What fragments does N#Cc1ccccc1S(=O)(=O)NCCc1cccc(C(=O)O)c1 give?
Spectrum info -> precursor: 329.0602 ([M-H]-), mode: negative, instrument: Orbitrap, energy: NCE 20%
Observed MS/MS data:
>30%: 329.0595 | 5-30%: 135.0445; 181.0071; 221.1077; 285.0696 | <5%: 117.0452; 118.0293; 265.0976
